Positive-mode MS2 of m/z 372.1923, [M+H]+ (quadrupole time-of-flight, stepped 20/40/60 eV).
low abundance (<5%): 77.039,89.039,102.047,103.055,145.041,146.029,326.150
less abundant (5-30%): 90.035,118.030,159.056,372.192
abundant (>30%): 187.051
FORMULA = C20H25N3O4
NAME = ethyl 3-{1-[4-(5-methyl-1,3,4-oxadiazol-2-yl)benzoyl]piperidin-3-yl}propanoate
SMILES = CCOC(=O)CCC1CCCN(C(=O)c2ccc(-c3nnc(C)o3)cc2)C1
